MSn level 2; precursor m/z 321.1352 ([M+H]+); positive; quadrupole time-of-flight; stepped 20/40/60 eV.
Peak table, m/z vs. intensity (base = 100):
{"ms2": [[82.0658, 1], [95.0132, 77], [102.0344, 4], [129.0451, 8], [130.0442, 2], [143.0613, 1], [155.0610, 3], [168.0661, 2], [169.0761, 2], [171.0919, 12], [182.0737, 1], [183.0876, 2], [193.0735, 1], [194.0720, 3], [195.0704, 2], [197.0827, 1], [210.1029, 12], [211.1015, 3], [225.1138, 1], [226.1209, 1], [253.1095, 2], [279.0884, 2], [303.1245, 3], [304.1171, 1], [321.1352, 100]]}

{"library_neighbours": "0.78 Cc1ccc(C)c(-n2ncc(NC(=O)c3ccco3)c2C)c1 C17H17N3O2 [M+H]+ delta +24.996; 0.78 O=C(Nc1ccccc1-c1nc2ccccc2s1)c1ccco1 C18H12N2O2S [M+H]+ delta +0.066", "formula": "C18H16N4O2", "fragments": "210.1029 C13H12N3+, 102.0344 C7H4N+, 95.0132 C5H3O2+", "rdbe": "13", "smiles": "CCCc1c(NC(=O)c2ccco2)cnn1-c1cccc(C#N)c1"}
